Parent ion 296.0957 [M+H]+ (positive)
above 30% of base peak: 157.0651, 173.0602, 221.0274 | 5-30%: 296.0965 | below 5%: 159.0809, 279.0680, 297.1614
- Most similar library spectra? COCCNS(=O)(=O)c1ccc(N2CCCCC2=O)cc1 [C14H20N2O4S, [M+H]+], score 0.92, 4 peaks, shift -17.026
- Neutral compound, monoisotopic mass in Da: 295.0878
- From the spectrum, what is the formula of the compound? C14H17NO4S
- Major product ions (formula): 221.0274 C11H9O3S+, 157.0651 C11H9O+
- Tentative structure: COc1ccc(S(=O)(=O)NCC(C)O)c2ccccc12
- Instrument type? Bruker timsTOF Pro 2
- Collision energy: 20 eV
- CCS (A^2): 162.6
